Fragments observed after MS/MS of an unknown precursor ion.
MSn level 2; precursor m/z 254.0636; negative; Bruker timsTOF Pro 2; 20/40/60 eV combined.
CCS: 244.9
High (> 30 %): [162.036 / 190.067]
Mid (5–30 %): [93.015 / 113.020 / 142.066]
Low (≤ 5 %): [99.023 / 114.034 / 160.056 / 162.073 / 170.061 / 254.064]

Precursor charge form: [M-H]-. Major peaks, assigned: 190.067 C11H9FNO-; 162.036 C9H5FNO-; 113.020 C6H3F2-. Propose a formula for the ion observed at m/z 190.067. C11H9FNO-. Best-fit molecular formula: C12H11F2NO3. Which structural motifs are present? carboxylic acid, amide, benzene ring, pyrrolidine, aryl fluoride. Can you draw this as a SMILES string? O=C(c1cccc(F)c1F)N1CCCC1C(=O)O.
